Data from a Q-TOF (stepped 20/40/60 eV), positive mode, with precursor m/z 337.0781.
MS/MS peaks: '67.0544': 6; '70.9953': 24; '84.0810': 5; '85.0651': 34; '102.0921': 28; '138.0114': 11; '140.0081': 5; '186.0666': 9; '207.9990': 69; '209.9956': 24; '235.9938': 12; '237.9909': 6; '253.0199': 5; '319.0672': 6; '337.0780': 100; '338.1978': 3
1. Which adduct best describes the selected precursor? [M+H]+
2. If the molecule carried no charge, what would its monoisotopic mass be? 336.0699
3. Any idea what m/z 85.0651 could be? C5H9O+
4. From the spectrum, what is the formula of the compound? C16H17ClN2O2S
5. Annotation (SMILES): O=C(Cc1csc(-c2ccc(Cl)cc2)n1)NCC1CCCO1
6. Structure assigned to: 2-[2-(4-chlorophenyl)-1,3-thiazol-4-yl]-N-[(oxolan-2-yl)methyl]acetamide
